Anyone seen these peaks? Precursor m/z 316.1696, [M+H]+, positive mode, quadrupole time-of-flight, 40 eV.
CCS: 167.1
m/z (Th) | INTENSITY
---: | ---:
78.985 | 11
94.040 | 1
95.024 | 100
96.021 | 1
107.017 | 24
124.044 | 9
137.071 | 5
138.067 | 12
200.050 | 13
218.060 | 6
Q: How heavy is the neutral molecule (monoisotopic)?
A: 315.1617
Q: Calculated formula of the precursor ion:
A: C14H26N3O3S+
Q: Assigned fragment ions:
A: 200.050 C7H10N3O2S+; 107.017 C3H7O2S+; 95.024 C4H3N2O+
Q: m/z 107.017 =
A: C3H7O2S+
Q: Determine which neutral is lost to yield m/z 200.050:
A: C7H16O
Q: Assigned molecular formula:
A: C14H25N3O3S
Q: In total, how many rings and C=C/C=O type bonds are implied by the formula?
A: 4
Q: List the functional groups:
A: amide; pyrazole
Q: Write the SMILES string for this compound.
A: CC(C)n1nccc1C(=O)N(CCS(C)(=O)=O)C(C)(C)C
